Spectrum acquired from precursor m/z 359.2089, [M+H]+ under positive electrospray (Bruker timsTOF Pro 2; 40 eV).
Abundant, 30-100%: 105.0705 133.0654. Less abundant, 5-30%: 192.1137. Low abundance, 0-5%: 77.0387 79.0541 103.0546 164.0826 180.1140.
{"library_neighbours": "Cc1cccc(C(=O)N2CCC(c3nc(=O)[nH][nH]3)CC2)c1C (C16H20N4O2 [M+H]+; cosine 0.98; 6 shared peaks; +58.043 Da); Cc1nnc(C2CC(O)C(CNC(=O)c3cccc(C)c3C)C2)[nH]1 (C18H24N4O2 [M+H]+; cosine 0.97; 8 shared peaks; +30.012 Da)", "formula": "C19H26N4O3", "diagnostic_ions": "77.0387 = phenyl", "smiles": "Cc1cc(C)cc(C(=O)NCC2CC(c3nn(C)c(=O)n3C)CC2O)c1"}
